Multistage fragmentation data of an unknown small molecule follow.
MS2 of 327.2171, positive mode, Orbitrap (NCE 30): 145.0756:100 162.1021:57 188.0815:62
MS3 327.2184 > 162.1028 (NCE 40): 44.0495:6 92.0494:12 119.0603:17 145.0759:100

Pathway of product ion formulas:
C19H27N4O+ -(C10H15NO)-> C9H12N3+
Q: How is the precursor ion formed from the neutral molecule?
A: [M+H]+
Q: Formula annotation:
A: C19H26N4O
Q: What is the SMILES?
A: CC(NC(=O)NC1CCC2CCCC2C1)c1nc2ccccc2[nH]1
